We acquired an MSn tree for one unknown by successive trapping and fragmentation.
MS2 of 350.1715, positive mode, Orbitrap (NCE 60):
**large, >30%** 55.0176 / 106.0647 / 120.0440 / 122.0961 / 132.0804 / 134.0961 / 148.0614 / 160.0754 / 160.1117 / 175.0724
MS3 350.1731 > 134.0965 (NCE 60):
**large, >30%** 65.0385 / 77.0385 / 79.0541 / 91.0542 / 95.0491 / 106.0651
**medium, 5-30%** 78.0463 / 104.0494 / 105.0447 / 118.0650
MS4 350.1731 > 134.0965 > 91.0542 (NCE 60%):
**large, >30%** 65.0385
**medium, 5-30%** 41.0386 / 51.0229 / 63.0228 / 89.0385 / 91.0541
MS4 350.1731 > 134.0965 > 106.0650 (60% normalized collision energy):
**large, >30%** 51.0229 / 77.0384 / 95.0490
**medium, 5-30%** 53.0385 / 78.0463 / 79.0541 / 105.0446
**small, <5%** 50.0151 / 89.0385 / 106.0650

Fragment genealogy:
C18H20N7O+ -(C9H8N6O)-> C9H12N+ -(C2H5N)-> C7H7+
C18H20N7O+ -(C9H8N6O)-> C9H12N+ -(C2H4)-> C7H8N+
Adduct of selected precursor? [M+H]+. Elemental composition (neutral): C18H19N7O. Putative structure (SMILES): CCN(C(=O)C1CN(c2cc(-n3cncn3)ncn2)C1)c1ccccc1.
